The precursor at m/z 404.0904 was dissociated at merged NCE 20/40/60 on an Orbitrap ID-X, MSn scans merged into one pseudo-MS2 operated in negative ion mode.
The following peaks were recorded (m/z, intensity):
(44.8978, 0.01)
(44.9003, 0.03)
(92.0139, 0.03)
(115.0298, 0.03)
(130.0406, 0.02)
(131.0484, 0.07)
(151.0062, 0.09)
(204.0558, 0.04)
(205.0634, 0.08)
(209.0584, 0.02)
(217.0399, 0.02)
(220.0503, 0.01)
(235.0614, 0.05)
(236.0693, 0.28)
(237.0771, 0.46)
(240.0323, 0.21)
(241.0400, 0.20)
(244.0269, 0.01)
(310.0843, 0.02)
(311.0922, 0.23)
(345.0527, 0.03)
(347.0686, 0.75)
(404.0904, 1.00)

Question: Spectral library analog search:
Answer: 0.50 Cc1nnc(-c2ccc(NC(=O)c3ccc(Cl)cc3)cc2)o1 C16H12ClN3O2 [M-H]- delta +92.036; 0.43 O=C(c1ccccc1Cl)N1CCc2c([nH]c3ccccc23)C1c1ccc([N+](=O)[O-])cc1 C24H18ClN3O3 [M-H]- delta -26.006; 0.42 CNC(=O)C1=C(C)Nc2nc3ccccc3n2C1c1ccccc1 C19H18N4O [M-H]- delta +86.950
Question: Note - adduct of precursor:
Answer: [M-H]-
Question: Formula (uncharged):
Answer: C21H16ClN5O2
Question: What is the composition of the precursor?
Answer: C21H15ClN5O2-
Question: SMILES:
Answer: CNC(=O)c1cc(C(=O)c2ccc3nc(Nc4ccc(Cl)cc4)[nH]c3c2)ccn1
Question: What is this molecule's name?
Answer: 4-{2-[(4-CHLOROPHENYL)AMINO]-1H-1,3-BENZODIAZOLE-5-CARBONYL}-N-METHYLPYRIDINE-2-CARBOXAMIDE
